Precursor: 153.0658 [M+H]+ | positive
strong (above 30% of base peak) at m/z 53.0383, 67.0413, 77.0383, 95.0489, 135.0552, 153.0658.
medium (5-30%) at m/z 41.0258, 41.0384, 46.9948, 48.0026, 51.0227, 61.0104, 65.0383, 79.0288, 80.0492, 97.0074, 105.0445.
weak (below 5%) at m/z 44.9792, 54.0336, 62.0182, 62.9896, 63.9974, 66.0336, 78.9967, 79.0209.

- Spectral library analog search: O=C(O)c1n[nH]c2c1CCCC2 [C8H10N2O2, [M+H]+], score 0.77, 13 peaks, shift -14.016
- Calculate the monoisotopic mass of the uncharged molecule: 152.0586
- Neutral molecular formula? C7H8N2O2
- Which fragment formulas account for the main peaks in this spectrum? 135.0552 C7H7N2O+; 105.0445 C6H5N2+; 79.0288 C4H3N2+; 41.0384 C3H5+
- Connectivity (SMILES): O=C(O)c1n[nH]c2c1CCC2
- Instrument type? Orbitrap ID-X
- Energy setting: NCE 60
